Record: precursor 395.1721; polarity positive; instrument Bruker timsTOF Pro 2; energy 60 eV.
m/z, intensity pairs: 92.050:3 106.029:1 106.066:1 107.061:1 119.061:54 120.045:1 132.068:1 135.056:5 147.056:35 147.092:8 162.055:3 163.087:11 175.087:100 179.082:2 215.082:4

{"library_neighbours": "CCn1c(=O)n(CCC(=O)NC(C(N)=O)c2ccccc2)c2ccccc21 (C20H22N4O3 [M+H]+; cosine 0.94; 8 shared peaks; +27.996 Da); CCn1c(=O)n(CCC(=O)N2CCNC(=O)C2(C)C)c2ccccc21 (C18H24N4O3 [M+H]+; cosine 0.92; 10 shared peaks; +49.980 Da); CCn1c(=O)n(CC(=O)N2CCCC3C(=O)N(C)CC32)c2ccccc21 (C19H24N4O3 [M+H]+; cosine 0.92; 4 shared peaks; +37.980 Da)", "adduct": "[M+H]+", "neutral_mass": "394.1641", "candidate_formulas": "C22H18N8 (-1.6 ppm), C21H22N4O4 (+1.8 ppm), C17H29F2N2O2PS (-1.8 ppm), C12H21F3N10S (+6.3 ppm), C21H27FO4S (+8.7 ppm); 121 CHNOPSFCl formulas within 10 ppm", "formula": "C21H22N4O4", "groups": "amide; lactam; benzene ring; imidazole", "smiles": "CCn1c(=O)n(CCC(=O)Nc2ccc3c(c2)NC(=O)C(C)O3)c2ccccc21"}
